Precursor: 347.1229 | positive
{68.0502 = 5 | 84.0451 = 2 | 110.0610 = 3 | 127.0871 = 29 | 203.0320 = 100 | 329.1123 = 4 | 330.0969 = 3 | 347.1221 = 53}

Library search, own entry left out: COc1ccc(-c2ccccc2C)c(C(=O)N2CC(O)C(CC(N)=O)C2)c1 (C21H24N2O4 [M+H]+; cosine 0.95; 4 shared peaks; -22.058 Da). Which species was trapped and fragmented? [M+H]+. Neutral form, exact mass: 346.1140. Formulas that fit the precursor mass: C20H23ClOS (-0.6 ppm), C15H17F3N2O4 (+4.6 ppm), C21H18N2OS (+4.7 ppm), C13H22N4O3S2 (+6.6 ppm); 90 CHNOPSFCl formulas within 10 ppm. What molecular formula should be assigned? C15H17F3N2O4. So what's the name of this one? rac-2-[(3R,4S)-4-hydroxy-1-[2-methoxy-4-(trifluoromethyl)benzoyl]pyrrolidin-3-yl]acetamide. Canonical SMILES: COc1cc(C(F)(F)F)ccc1C(=O)N1CC(O)C(CC(N)=O)C1. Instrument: Bruker timsTOF Pro 2. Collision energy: 20 eV.
